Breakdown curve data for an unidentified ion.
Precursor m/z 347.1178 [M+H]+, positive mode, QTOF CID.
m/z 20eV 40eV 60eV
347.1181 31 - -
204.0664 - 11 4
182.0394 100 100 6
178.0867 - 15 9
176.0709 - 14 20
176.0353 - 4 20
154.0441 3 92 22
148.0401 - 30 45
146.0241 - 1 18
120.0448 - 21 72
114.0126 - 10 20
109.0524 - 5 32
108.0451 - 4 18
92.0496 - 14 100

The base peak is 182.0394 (C7H8N3OS+) when the collision energy is low and 92.0496 (C6H6N+) when it is high.
1. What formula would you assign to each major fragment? 204.0664 C11H10NO3+; 182.0394 C7H8N3OS+; 178.0867 C10H12NO2+; 176.0709 C10H10NO2+; 176.0353 C9H6NO3+; 154.0441 C6H8N3S+; 148.0401 C8H6NO2+; 146.0241 C8H4NO2+
2. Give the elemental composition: C16H18N4O3S
3. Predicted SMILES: C=CCn1cnnc1SCC(=O)Nc1ccc2c(c1)OCCCO2
4. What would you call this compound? N-(3,4-dihydro-2H-1,5-benzodioxepin-7-yl)-2-{[4-(prop-2-en-1-yl)-4H-1,2,4-triazol-3-yl]sulfanyl}acetamide
